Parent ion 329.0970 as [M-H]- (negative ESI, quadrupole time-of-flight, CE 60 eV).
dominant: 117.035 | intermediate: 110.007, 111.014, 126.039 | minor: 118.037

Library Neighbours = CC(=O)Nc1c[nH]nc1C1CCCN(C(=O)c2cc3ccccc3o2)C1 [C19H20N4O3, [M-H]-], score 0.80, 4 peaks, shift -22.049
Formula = C17H18N2O3S
Fragments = 126.039 C6H8NS-; 117.035 C8H5O-; 111.014 C5H5NS-; 110.007 C5H4NS-
Smiles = CC(C)c1csc(CNC(=O)c2oc3ccccc3c2CO)n1
